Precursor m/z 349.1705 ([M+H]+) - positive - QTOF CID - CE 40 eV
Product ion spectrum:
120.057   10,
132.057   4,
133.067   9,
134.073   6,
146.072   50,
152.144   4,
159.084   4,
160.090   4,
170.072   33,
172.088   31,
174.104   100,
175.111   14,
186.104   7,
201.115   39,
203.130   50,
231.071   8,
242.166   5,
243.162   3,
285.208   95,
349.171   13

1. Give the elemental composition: C17H24N4O2S
2. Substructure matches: sulfonamide; pyridine; piperidine
3. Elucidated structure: CC(C)C1(S(=O)(=O)N2CCCC(c3nnc4ccccn34)C2)CC1
